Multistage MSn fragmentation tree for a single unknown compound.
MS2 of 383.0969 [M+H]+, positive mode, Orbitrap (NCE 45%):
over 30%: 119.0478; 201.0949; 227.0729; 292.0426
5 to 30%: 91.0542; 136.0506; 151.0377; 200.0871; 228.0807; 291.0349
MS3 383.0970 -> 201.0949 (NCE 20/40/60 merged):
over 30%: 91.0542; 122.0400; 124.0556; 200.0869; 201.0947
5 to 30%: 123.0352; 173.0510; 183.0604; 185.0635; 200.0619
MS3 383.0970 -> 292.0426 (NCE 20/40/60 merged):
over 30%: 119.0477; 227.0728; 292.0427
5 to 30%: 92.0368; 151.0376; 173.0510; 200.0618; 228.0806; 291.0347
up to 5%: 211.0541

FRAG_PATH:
C19H16FN4O2S+ -(C6H4N3O2S)-> C13H12FN+
- Formula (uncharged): C19H15FN4O2S
- What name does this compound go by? N-BENZYL-N-(3-FLUOROPHENYL)-[1,2,4]TRIAZOLO[4,3-A]PYRIDINE-6-SULFONAMIDE
- SMILES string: O=S(=O)(c1ccc2nncn2c1)N(Cc1ccccc1)c1cccc(F)c1
